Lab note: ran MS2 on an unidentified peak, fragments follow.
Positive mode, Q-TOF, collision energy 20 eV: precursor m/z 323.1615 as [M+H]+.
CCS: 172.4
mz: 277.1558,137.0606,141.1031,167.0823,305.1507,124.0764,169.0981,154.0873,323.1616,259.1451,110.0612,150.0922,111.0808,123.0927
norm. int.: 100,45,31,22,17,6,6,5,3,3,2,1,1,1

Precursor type [M+H]+; M(neutral) = 323.1615 - 1.0073 = 322.1542 Da.
10 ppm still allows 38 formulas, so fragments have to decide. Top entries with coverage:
C9H22N8O3S +2.1 ppm, 99%
C16H22N2O5 +4.2 ppm, 99%
C14H24F2N2O2S +4.9 ppm, 99%
C10H23N6O4P +7.4 ppm, 100%
C9H19FN8O4 +9.0 ppm, 100%
Coverage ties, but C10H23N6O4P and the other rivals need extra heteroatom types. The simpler C16H22N2O5 is right (+4.2 ppm; RDBE 7).
What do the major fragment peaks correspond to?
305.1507 C16H21N2O4+, loss of water (H2O)
277.1558 C15H21N2O3+, loss of formic acid (or H2O + CO) (CH2O2)
167.0823 C8H11N2O2+, loss of C8H12O3
141.1031 C7H13N2O+, loss of C9H10O4
137.0606 C8H9O2+, loss of C8H14N2O3
Substructure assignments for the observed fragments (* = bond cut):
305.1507 *C(=O)C1CCC(C(=O)NC)CN1C(=O)c1cc(C)c(CC)o1
277.1558 *C1CCC(C(=O)NC)CN1C(=O)c1cc(C)c(CC)o1
141.1031 *C1CCC(C(=O)NC)CN1*
137.0606 *C(=O)c1cc(C)c(CC)o1
The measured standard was (2S,5S)-1-(5-ethyl-4-methylfuran-2-carbonyl)-5-(methylcarbamoyl)piperidine-2-carboxylic acid (C16H22N2O5), SMILES CCc1oc(C(=O)N2CC(C(=O)NC)CCC2C(=O)O)cc1C.
